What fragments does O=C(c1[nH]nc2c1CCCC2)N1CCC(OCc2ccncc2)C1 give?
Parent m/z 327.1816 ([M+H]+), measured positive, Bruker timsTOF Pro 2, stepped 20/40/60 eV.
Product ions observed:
77.0384 <0.03>
94.0654 <0.02>
110.0603 <0.02>
121.0400 <0.02>
149.0716 <1.00>
179.1184 <0.12>
327.1819 <0.55>
CCS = 176.5
